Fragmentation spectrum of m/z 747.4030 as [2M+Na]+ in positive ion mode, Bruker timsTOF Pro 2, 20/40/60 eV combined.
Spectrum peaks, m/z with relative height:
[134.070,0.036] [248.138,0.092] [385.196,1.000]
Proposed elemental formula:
C17H26N6O3
Putative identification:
3-(1,5-dimethyl-1H-pyrazol-3-yl)-1-[(oxan-4-yl)[3-(propan-2-yl)-1,2,4-oxadiazol-5-yl]methyl]urea
Enter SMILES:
N(C(=O)NC(c1nc(C(C)C)no1)C1CCOCC1)c1cc(C)n(C)n1
